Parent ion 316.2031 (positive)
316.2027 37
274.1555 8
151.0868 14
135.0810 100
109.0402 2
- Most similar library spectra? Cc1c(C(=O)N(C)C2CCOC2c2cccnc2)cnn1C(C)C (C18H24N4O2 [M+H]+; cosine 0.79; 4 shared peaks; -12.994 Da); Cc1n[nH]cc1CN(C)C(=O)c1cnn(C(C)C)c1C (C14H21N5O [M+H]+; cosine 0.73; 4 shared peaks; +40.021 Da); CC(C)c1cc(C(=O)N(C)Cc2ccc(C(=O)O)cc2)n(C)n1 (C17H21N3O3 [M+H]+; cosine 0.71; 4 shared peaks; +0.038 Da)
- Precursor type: [M+H]+
- Determine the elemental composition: C18H25N3O2
- Key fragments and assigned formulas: 274.1555 C15H20N3O2+, 151.0868 C8H11N2O+, 135.0810 C9H11O+
- Groups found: amide; methoxy; benzene ring; pyrazole
- Tentative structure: COc1ccc(CN(C)C(=O)c2cn(C(C)C)nc2C)cc1C
- Proper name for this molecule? N-[(4-methoxy-3-methylphenyl)methyl]-N,3-dimethyl-1-(propan-2-yl)-1H-pyrazole-4-carboxamide
- Which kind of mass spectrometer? Bruker timsTOF Pro 2
- Collision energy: 20 eV
- Collision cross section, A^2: 181.6
